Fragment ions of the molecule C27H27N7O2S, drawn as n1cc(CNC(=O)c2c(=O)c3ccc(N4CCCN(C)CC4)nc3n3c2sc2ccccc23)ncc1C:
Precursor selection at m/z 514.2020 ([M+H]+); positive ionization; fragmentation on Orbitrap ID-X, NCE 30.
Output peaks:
DOMINANT, > 30 %: 409.1330; 391.1223 [C21H19N4O2S+]. INTERMEDIATE, 5–30 %: 365.1431 [C20H21N4OS+]; 72.0804 [C4H10N+].
